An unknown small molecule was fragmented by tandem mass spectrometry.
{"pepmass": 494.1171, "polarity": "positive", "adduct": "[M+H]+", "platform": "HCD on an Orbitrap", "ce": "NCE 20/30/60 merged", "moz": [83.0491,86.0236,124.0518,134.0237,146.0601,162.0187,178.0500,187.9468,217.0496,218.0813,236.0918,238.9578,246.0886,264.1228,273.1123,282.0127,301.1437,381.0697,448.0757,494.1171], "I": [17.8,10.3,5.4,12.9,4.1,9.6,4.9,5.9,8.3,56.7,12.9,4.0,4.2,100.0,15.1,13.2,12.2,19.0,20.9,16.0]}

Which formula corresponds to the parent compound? C23H28BrNO6
Translate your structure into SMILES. CCOC(=O)C1=C(N)OC2=C(C(=O)CC(C)(C)C2)C1c1cc(Br)c(OC)c(OCC)c1
